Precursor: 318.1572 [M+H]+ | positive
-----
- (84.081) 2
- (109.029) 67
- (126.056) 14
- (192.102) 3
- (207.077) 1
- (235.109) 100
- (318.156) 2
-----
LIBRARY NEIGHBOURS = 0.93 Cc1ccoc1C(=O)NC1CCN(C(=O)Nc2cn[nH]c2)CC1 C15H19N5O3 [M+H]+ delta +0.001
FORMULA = C15H19N5O3
FRAGMENTS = 235.109 C12H15N2O3+, 126.056 C6H8NO2+, 109.029 C6H5O2+
GROUPS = amide, urea, piperidine, furan, pyrazole
SMILES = Cc1ccc(C(=O)NC2CCN(C(=O)Nc3cn[nH]c3)CC2)o1
INSTRUMENT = Bruker timsTOF Pro 2
COLLISION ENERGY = stepped 20/40/60 eV
CCS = 178.0
